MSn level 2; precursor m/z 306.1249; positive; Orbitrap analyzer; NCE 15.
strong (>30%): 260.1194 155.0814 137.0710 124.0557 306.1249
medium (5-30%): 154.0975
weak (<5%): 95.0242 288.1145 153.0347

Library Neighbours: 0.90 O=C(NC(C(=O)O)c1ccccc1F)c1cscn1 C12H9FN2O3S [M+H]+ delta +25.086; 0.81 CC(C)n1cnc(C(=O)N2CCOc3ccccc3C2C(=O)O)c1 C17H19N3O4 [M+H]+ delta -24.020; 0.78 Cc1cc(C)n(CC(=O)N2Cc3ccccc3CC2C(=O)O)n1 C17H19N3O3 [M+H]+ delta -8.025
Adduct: [M+H]+
Neutral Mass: 305.1176
Candidate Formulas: C15H16FN3O3 (+0.2 ppm), C11H15N9S (+1.7 ppm), C12H20ClF4NO (+2.2 ppm); 19 CHNOPSFCl formulas within 5 ppm
Formula: C15H16FN3O3
Precursor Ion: C15H17FN3O3+
Smiles: CC(C)n1ccc(C(=O)NC(C(=O)O)c2ccccc2F)n1
